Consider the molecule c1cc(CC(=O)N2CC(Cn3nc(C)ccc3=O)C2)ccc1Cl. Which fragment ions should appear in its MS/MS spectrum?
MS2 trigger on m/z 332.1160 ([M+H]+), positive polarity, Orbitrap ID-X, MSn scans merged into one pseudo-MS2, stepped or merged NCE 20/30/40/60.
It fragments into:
BEGIN PEAKS
332.116:999 [C17H19ClN3O2+]
163.086:974 [C9H11N2O+]
181.097:820
222.068:604 [C12H13ClNO+]
125.015:498 [C7H6Cl+]
70.065:437 [C4H8N+]
111.055:378 [C5H7N2O+]
123.055:345 [C6H7N2O+]
END PEAKS
